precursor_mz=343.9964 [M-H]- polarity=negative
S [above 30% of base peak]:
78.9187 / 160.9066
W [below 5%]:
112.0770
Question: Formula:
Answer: C13H16BrNO3S
Question: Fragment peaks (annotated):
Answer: 160.9066 C4H2BrS-, 78.9187 Br-
Question: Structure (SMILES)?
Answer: CCC1(C(=O)NC(Cc2sccc2Br)C(=O)O)CC1
Question: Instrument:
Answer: Bruker timsTOF Pro 2
Question: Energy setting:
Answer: 60 eV
Question: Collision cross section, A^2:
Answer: 168.6
